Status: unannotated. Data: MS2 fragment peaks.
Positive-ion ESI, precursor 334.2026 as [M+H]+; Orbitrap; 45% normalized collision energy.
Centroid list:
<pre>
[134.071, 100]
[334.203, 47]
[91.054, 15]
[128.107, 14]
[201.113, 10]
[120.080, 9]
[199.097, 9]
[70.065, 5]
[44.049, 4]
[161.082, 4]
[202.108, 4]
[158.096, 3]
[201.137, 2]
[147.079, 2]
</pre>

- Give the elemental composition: C20H23N5
- Structure, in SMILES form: Cc1cc2ncnc(N3CC4CN(Cc5ccccc5)CC4C3)c2[nH]1
- Library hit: 2-benzyl-5-{6-methyl-5H-pyrrolo[3,2-d]pyrimidin-4-yl}-octahydropyrrolo[3,4-c]pyrrole
